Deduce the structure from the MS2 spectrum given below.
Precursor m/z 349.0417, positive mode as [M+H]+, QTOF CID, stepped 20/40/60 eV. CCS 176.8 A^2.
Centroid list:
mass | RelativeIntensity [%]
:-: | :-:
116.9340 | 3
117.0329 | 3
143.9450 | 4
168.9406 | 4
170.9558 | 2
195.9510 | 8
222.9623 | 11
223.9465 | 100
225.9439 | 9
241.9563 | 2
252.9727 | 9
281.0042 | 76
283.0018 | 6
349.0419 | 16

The [M+H]+ assignment implies a neutral mass of 349.0417 - 1.0073 = 348.0344 Da.
Elemental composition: C13H13BrN6O, +2.9 ppm, RDBE 10.
Top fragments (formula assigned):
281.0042 C10H10BrN4O+, loss of C3H4N2
252.9727 C8H6BrN4O+, loss of C5H8N2
223.9465 C7H3BrN3O+, loss of C6H11N3
222.9623 C7H4BrN4+, loss of C6H10N2O
195.9510 C6H3BrN3+, loss of C7H11N3O
Substructure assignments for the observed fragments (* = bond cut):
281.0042 *CCCNC(=O)c1cc2ncc(Br)cn2n1
252.9727 *CNC(=O)c1cc2ncc(Br)cn2n1
223.9465 *C(=O)c1cc2ncc(Br)cn2n1
195.9510 *c1cc2ncc(Br)cn2n1
Final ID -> O=C(NCCCn1ccnc1)c1cc2ncc(Br)cn2n1 | C13H13BrN6O
Remember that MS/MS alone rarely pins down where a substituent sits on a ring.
